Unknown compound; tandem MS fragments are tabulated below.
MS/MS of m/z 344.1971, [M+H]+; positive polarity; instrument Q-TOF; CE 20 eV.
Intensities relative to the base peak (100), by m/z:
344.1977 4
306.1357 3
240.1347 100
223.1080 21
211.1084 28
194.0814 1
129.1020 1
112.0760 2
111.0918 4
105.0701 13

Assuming [M+H]+, subtracting the adduct gives 344.1971 - 1.0073 = 343.1898 Da for the neutral.
Searched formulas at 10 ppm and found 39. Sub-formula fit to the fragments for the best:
C19H25N3O3 +0.7 ppm, 97%
C16H26FN3O4 -2.7 ppm, 97%
C16H29N3O3S -9.1 ppm, 97%
Tied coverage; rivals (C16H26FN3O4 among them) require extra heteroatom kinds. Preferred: C19H25N3O3, +0.7 ppm, RDBE 9.
Fragment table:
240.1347 C11H18N3O3+, loss of C8H8
223.1080 C11H15N2O3+, loss of C8H11N
211.1084 C10H15N2O3+, loss of C9H11N
111.0918 C6H11N2+, loss of C13H15NO3
105.0701 C8H9+, loss of C11H17N3O3
Hit: 1-[5-oxo-1-(1-phenylethyl)pyrrolidine-3-carbonyl]piperidine-3-carboxamide, C19H25N3O3, CC(c1ccccc1)N1CC(C(=O)N2CCCC(C(N)=O)C2)CC1=O
